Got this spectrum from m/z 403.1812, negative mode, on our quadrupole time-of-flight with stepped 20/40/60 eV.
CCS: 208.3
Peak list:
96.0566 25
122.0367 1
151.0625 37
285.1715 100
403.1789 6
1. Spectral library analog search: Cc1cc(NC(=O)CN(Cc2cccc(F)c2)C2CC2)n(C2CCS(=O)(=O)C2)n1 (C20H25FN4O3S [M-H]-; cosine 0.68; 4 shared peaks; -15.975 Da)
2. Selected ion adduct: [M-H]-
3. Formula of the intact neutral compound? C20H28N4O3S
4. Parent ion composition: C20H27N4O3S-
5. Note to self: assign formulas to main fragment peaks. 285.1715 C16H21N4O-; 151.0625 C6H7N4O-; 96.0566 C4H6N3-
6. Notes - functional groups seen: amide, sulfone, secondary amine, benzene ring, pyrazole
7. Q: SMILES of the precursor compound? c1(C)cccc(C(C)(C)NCC(=O)Nc2cc(C)nn2C2CCS(=O)(=O)C2)c1
